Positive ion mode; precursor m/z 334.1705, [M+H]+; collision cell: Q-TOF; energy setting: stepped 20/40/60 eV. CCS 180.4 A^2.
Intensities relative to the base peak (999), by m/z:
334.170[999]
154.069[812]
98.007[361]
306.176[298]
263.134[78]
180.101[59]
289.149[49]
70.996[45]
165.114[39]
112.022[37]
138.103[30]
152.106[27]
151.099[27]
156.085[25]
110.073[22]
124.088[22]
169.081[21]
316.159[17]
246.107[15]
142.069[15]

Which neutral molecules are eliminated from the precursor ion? CO (carbon monoxide) to 306.176, CH3NO (formamide (or NH3 + CO)) to 289.149. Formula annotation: C16H23N5OS. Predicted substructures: lactam; tertiary amine; piperazine; pyrazole; thiazole. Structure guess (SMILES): Cn1cc(N2CCN(Cc3csc(C(C)(C)C)n3)CC2=O)cn1.
